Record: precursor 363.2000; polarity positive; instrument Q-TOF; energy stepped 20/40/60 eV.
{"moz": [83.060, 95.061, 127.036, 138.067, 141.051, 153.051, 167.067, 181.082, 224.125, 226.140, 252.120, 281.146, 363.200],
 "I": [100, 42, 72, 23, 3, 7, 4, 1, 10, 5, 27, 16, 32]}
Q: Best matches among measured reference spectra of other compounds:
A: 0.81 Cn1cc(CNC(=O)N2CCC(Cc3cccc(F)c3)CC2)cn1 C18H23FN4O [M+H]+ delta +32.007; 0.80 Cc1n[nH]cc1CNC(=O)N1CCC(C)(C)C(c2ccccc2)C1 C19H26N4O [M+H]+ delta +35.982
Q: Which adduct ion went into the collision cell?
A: [M+H]+
Q: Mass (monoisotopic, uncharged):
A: 362.1918
Q: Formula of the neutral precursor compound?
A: C19H24F2N4O
Q: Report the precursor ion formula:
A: C19H25F2N4O+
Q: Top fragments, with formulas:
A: 127.036 C7H5F2+; 95.061 C5H7N2+; 83.060 C4H7N2+
Q: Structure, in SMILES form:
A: Cn1cc(CNC(=O)N2CCC(CCc3ccc(F)cc3F)CC2)cn1
